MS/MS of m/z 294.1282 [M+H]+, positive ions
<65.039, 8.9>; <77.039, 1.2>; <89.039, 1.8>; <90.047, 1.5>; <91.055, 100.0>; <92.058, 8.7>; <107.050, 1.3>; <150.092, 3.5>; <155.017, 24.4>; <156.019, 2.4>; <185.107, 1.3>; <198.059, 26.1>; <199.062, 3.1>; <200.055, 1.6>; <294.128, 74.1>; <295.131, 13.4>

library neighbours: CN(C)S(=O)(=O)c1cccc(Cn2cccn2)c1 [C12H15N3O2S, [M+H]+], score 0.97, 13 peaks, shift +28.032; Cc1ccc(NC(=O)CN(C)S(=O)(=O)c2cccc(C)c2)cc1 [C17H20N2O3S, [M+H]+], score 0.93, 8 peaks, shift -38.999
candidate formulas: C8H18F3N3O5 (+3.6 ppm), C14H19N3O2S (+3.8 ppm), C13H21ClFNO3 (+5.2 ppm), C8H19ClF3N5O (-7.2 ppm), C11H15N7O3 (-9.3 ppm); 29 CHNOPSFCl formulas within 10 ppm
formula: C14H19N3O2S
fragments: 198.059 C9H12NO2S+; 155.017 C7H7O2S+; 91.055 C7H7+
groups: sulfonamide, benzene ring, pyrazole
smiles: Cc1cc(C)n(Cc2cccc(S(=O)(=O)N(C)C)c2)n1
instrument: Bruker timsTOF Pro 2
collision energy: stepped 20/40/60 eV
ccs: 169.4
